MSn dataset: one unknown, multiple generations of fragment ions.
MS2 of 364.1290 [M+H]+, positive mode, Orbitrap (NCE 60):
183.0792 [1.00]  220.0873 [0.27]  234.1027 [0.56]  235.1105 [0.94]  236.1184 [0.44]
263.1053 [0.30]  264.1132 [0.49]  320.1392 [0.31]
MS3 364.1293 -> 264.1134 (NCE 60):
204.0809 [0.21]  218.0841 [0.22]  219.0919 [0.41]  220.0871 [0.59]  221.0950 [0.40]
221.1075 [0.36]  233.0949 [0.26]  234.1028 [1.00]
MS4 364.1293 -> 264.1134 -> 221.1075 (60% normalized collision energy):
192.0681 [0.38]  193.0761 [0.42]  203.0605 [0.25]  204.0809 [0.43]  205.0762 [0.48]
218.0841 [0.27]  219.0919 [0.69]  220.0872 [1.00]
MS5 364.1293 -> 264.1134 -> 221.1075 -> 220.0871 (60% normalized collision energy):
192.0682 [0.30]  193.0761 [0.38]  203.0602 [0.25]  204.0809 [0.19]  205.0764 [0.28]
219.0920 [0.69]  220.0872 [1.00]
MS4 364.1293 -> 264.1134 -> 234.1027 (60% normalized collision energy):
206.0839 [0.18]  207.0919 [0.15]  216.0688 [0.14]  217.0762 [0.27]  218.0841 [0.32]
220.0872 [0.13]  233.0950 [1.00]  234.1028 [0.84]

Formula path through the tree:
C20H18N3O4+ -(C4H4O3)-> C16H14N3O+ -(CHNO)-> C15H13N2+
C20H18N3O4+ -(C4H4O3)-> C16H14N3O+ -(CH2O)-> C15H12N3+
Neutral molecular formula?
C20H17N3O4
Classification:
Camptothecins
SMILES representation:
CCC1(O)C(=O)OCc2c1cc1n(c2=O)Cc2cc3c(N)cccc3nc2-1
Name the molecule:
9-Aminocamptothecin
